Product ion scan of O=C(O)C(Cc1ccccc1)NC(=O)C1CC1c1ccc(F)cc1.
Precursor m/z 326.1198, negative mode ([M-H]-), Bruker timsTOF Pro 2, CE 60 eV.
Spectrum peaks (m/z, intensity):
      Mass   Relative annotation
    77.041          7
    91.056         47      C7H7-
    95.030          8     C6H4F-
   101.040          5
   103.055         20      C8H7-
   113.038         15      C9H5-
   116.050         66     C8H6N-
   118.065        100     C8H8N-
   119.030          7     C8H4F-
   121.047          3     C8H6F-
   133.047         74     C9H6F-
   135.060         10     C9H8F-
   135.067          5    C8H9NO-
   144.042          4
   161.040         16
   187.056          3   C12H8FO-
